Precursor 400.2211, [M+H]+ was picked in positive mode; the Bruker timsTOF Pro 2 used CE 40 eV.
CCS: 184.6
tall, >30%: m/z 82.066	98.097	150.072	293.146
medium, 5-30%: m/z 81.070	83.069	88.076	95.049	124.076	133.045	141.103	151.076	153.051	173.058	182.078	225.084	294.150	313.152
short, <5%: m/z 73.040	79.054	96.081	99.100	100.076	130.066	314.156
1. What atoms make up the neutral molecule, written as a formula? C20H28F3N3O2
2. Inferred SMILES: CC(NC(=O)N1CCC(C)(N2CCOCC2)CC1)c1ccccc1C(F)(F)F
